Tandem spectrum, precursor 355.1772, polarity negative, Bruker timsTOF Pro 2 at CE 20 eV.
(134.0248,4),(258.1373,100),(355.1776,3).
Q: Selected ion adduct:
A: [M-H]-
Q: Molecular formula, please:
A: C19H24N4O3
Q: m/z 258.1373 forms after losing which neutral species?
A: C4H5N2O
Q: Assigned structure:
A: Cc1noc(COc2ccc(NC(=O)CC3CC4CCC(C3)N4)cc2)n1
